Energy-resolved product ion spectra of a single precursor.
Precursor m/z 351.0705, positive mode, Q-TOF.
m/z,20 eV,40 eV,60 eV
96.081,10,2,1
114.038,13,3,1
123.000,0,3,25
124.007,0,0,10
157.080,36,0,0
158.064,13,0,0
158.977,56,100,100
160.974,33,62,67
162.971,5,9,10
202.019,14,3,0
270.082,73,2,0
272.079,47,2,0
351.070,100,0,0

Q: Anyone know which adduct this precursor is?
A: [M+H]+
Q: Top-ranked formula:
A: C14H20Cl2N2O2S
Q: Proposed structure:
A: CC(N)C1CCCN(S(=O)(=O)Cc2ccc(Cl)c(Cl)c2)C1
Q: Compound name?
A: 1-{1-[(3,4-dichlorophenyl)methanesulfonyl]piperidin-3-yl}ethan-1-amine
